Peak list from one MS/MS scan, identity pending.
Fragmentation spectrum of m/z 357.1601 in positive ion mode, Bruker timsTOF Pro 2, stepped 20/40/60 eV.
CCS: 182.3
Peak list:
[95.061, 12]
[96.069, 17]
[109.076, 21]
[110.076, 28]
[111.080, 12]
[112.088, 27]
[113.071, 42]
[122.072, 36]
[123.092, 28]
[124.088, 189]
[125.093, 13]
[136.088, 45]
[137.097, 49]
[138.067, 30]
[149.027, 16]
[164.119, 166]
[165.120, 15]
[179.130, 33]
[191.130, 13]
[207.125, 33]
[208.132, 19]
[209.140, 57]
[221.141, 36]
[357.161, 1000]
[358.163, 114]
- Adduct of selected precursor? [M+H]+
- Which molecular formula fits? C15H24N4O4S
- Suggested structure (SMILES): O1CCC(CS(=O)(=O)NC2CCCN(c3cc(C)nn3C)C2=O)C1
